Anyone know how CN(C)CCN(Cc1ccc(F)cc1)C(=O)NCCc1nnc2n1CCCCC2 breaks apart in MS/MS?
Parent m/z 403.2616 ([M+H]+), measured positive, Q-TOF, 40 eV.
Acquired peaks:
72.081 (12, C4H10N+), 109.045 (6, C7H6F+), 152.087 (11, C9H11FN+), 164.119 (3, C9H14N3+), 197.145 (9, C11H18FN2+), 207.125 (100, C10H15N4O+)
CCS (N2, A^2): 191.0
